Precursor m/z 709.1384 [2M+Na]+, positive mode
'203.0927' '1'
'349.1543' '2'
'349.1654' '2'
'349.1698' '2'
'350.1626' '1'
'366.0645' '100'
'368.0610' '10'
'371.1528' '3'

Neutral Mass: 343.0739
Formula: C15H13N5O3S
Precursor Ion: C30H26N10NaO6S2+
Smiles: N(C(=O)c1cnc(-c2ccc3c(c2)OCO3)s1)c1nnn(C)c1C
Instrument: Bruker timsTOF Pro 2
Collision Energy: 20 eV
Ccs: 260.3
